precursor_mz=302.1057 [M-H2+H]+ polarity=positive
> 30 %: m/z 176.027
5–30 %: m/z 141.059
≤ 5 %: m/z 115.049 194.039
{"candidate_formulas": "C16H18ClN3O (+0.8 ppm), C11H18FN5O2S (-8.1 ppm), C12H24Cl2FNO2 (-9.0 ppm); 38 CHNOPSFCl formulas within 10 ppm", "formula": "C16H18ClN3O", "fragments": "176.027 C10H7ClN+; 141.059 C10H7N+", "name": "2-{1-[(6-chloroquinolin-8-yl)methyl]pyrrolidin-3-yl}acetamide", "smiles": "NC(=O)CC1CCN(Cc2cc(Cl)cc3cccnc23)C1", "instrument": "Bruker timsTOF Pro 2", "collision_energy": "40 eV", "ccs": "166.6"}
